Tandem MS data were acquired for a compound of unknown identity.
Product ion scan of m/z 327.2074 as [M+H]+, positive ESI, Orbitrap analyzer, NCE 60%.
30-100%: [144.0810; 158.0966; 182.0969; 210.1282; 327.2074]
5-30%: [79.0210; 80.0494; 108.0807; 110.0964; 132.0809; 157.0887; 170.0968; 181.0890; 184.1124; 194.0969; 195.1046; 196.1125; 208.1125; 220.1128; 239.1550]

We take [M+H]+, so the intact neutral weighs 327.2074 - 1.0073 = 326.2001 Da.
Note: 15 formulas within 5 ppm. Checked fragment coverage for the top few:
C13H26N8S 0.0 ppm, 54%
C11H28FN6O2P +1.8 ppm, 42%
C20H26N2O2 +2.1 ppm, 93%
C10H24F2N8O2 +3.4 ppm, 57%
C12H30N4O4S +4.1 ppm, 43%
Looks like C20H26N2O2 is the answer: fragments fit, +2.1 ppm, RDBE 9.
Candidate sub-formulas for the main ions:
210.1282 C15H16N+, loss of C5H11NO2
194.0969 C14H12N+, loss of C6H15NO2
184.1124 C13H14N+, loss of C7H13NO2
182.0969 C13H12N+, loss of C7H15NO2
170.0968 C12H12N+, loss of C8H15NO2
158.0966 C11H12N+, loss of C9H15NO2
144.0810 C10H10N+, loss of C10H17NO2
The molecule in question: Aritmina (C20H26N2O2), SMILES CCC1C2CC3C4N(C)c5ccccc5C45CC(C2C5O)N3C1O.
npclassifier: Alkaloids > Tryptophan alkaloids > Corynanthe type
Which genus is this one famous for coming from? Rauvolfia
